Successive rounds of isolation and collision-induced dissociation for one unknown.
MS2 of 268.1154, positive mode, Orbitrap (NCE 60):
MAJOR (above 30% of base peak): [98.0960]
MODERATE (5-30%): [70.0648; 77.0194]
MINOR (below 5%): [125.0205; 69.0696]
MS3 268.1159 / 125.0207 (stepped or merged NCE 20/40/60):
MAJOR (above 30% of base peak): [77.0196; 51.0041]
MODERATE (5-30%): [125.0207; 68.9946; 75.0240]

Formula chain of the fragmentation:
C11H17F3NO3+, minus C7H13NO2 gives C4H4F3O+
State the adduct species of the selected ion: [M+H]+
Which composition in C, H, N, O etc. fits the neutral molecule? C11H16F3NO3
Resolved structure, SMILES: CC1(C(=O)O)CCCN(C(=O)CCC(F)(F)F)C1
